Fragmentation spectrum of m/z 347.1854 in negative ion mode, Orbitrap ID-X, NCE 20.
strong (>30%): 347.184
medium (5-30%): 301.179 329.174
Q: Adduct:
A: [M-H]-
Q: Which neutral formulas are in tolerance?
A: C10H26F2N6O5 (-1.7 ppm), C20H28O5 (-2.9 ppm), C18H27F3O3 (+4.2 ppm), C13H28N6O3S (-4.8 ppm); 16 CHNOPSFCl formulas within 5 ppm
Q: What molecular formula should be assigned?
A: C20H28O5
Q: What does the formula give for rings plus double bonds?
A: 7
Q: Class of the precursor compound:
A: Terpene lactones
Q: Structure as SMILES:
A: C=C1CC2(C(=O)O)CC1CCC2C1(C)CCCC2(C)C(=O)OC(O)C21
